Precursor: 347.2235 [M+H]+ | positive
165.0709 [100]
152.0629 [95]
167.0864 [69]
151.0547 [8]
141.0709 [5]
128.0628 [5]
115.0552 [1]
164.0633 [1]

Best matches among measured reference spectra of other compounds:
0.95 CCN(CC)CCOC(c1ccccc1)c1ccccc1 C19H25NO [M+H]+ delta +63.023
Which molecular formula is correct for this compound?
C22H26N4
Fragment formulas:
167.0864 C13H11+, 165.0709 C13H9+
Precursor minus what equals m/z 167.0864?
C9H16N4
Resolved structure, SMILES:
c1ccc(C(NCCc2nnc3n2CCCCC3)c2ccccc2)cc1
Instrument:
Bruker timsTOF Pro 2
Which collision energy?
60 eV
Collision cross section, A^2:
187.5
